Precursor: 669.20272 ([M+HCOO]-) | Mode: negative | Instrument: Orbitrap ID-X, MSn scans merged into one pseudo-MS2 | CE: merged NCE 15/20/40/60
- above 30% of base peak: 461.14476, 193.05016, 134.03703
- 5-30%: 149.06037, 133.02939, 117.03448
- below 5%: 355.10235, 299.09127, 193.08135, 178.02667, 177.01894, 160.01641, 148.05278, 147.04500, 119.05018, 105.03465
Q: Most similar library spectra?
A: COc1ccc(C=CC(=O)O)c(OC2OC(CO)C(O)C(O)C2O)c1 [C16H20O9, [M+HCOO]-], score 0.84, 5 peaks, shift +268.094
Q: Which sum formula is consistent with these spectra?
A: C29H36O15
Q: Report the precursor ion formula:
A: C30H37O17-
Q: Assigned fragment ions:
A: 461.14476 C23H25O10-; 193.05016 C10H9O4-; 134.03703 C8H6O2-
Q: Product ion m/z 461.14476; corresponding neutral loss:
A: C7H12O7
Q: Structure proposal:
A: COc1cc(C=CC(=O)OCc2ccc(OC3OC(CO)C(O)C(O)C3O)cc2)ccc1OC1OC(CO)C(O)C(O)C1O
Q: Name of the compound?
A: Bletilloside A
